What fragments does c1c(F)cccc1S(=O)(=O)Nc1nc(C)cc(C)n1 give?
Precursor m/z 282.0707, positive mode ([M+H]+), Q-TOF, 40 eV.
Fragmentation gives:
over 30%: [123.080 96.069 95.030]
5 to 30%: [216.094 95.061 75.023]
up to 5%: [107.061 106.053 83.061 80.050 74.016]
